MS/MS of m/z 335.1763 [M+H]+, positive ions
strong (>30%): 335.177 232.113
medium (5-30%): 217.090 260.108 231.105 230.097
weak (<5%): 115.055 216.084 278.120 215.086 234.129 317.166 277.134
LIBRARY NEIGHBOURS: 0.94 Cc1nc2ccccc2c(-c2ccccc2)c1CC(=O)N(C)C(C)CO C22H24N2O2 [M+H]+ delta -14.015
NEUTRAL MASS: 334.1681
FORMULA: C21H22N2O2
RDBE: 12
GROUPS: amide, alcohol, benzene ring, pyridine
NAME: N-[(2S)-1-hydroxypropan-2-yl]-2-(2-methyl-4-phenylquinolin-3-yl)acetamide
SMILES: Cc1nc2ccccc2c(-c2ccccc2)c1CC(=O)NC(C)CO
INSTRUMENT: Bruker timsTOF Pro 2
COLLISION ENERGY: stepped 20/40/60 eV
CCS: 182.0
